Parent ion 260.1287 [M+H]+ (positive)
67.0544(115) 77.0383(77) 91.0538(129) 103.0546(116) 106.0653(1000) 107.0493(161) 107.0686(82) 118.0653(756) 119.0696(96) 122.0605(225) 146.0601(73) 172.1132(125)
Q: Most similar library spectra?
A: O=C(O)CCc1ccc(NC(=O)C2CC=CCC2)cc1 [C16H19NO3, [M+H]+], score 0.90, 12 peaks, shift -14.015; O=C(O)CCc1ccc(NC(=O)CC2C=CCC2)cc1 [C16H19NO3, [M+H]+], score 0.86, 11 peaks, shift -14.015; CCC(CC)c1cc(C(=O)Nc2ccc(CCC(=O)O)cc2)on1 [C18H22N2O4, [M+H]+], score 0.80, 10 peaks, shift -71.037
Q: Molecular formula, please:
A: C15H17NO3
Q: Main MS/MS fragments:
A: 172.1132 C12H14N+, 122.0605 C7H8NO+, 118.0653 C8H8N+, 106.0653 C7H8N+, 103.0546 C8H7+, 91.0538 C7H7+, 77.0383 C6H5+, 67.0544 C5H7+
Q: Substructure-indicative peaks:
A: 91.0538 = benzyl/tropylium; 77.0383 = phenyl
Q: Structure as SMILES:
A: c1cc(CCC(=O)O)ccc1NC(=O)C1CC=CC1
Q: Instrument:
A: Bruker timsTOF Pro 2
Q: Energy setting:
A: 40 eV
Q: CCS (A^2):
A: 163.8
